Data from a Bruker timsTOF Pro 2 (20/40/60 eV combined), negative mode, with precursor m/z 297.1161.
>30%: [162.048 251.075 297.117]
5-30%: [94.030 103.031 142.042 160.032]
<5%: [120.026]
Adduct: [M-H]-
Formula: C16H15FN4O
Rdbe: 11
Smiles: CCOc1ncccc1CNc1ncnc2c(F)cccc12
